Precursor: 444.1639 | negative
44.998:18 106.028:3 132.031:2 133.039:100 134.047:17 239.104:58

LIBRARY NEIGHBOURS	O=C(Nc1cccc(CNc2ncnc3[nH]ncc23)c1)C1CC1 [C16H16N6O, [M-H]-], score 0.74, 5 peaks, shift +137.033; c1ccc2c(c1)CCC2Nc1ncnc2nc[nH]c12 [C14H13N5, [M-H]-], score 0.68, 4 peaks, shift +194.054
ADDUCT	[M+HCOO]-
FORMULA	C18H21N7O4
PRECURSOR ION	C19H22N7O6-
FRAGMENTS	239.104 C12H11N6-; 134.047 C5H4N5-; 133.039 C5H3N5-
CLASS	Purine nucleosides
GROUPS	amide; alcohol; aniline nitrogen; benzene ring; imidazole; pyrimidine
NAME	Ab-meca
SMILES	CNC(=O)C1OC(n2cnc3c(NCc4ccc(N)cc4)ncnc32)C(O)C1O
INSTRUMENT	Orbitrap ID-X
COLLISION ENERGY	60% (normalized)
